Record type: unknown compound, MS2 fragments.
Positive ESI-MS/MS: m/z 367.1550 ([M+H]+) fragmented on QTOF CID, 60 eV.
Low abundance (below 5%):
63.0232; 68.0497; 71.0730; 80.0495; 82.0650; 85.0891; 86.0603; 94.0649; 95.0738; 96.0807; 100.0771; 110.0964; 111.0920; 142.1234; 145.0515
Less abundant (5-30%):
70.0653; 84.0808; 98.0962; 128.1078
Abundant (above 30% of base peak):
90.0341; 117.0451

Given [M+H]+, one obtains M = 367.1550 - 1.0073 = 366.1477 Da.
91 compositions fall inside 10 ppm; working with C15H22N6O3S (+0.9 ppm; RDBE 8).
How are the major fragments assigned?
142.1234 C8H16NO+, loss of C7H7N5O2S
128.1078 C7H14NO+, loss of C8H9N5O2S
110.0964 C7H12N+, loss of C8H11N5O3S
98.0962 C6H12N+, loss of C9H11N5O3S
84.0808 C5H10N+, loss of C10H13N5O3S
70.0653 C4H8N+, loss of C11H15N5O3S
These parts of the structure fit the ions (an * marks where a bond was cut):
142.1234 *CCN1CC(C)OC(C)C1
128.1078 *CN1CC(C)OC(C)C1
Pretty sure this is N-[2-(2,6-dimethylmorpholin-4-yl)ethyl]-3-(1H-1,2,3,4-tetrazol-1-yl)benzene-1-sulfonamide, C15H22N6O3S, SMILES CC1CN(CCNS(=O)(=O)c2cccc(-n3cnnn3)c2)CC(C)O1.
